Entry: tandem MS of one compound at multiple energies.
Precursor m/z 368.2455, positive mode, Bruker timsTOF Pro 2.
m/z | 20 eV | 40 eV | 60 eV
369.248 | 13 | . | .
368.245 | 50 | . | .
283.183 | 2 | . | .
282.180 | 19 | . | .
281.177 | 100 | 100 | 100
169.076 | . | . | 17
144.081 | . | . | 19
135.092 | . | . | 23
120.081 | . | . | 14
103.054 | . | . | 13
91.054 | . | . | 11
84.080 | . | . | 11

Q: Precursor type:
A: [M+H]+
Q: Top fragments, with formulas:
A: 281.177 C17H21N4+; 144.081 C10H10N+; 135.092 C8H11N2+; 120.081 C8H10N+; 103.054 C8H7+; 91.054 C7H7+; 84.080 C5H10N+
Q: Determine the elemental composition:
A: C21H29N5O
Q: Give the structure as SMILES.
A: c1ccc(C(CNc2cc(N3CCCCC3)ncn2)N2CCOCC2)cc1
